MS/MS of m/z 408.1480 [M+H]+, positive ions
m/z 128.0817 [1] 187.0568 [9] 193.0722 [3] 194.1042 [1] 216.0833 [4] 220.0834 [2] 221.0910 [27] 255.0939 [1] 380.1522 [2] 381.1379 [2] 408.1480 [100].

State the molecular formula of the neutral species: C18H19F2N5O4
Can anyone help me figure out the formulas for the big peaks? 187.0568 C9H9F2O2+
Detected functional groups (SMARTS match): alcohol; methoxy; benzene ring; pyrazole; pyrimidine; aryl fluoride
Connectivity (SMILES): c1c(OC)c(F)c(COc2cnc(Nc3cnn(CCO)c3)nc2)c(F)c1OC
Which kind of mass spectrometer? Orbitrap ID-X
Collision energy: 20% (normalized)
